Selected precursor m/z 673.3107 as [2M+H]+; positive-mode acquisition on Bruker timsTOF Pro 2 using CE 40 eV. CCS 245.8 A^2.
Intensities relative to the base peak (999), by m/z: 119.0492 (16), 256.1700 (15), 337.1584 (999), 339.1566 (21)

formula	C17H24N2O3S
groups	amide; sulfonamide; benzene ring; pyrrolidine
smiles	NS(=O)(=O)Cc1cccc(C(=O)N2CCCC2C2CCCC2)c1
